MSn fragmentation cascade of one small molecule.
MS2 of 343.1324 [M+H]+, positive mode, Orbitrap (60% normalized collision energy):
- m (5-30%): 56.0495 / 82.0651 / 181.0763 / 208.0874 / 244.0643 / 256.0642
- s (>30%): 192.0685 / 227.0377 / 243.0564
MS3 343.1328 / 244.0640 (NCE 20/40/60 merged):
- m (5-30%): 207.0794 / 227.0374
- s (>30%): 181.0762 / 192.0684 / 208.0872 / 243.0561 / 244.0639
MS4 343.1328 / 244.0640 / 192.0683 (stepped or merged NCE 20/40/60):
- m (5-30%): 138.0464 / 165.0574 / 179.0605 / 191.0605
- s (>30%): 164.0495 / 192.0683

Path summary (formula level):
C18H20ClN4O+, minus C5H9NO gives C13H11ClN3+, minus ClH3N gives C13H8N2+
Composition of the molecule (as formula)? C18H19ClN4O. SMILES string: C[N+]1([O-])CCN(C2=Nc3cc(Cl)ccc3Nc3ccccc32)CC1. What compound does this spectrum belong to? Clozapine N-oxide.
